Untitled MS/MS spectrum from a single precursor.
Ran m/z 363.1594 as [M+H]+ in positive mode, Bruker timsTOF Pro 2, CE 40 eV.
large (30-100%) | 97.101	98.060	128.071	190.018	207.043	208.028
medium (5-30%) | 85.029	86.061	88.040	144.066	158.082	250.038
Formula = C15H26N2O6S
Groups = carboxylic acid; amide; sulfonamide; morpholine
Smiles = CC1CCC(NS(=O)(=O)CC(=O)N2CCOC(CC(=O)O)C2)CC1
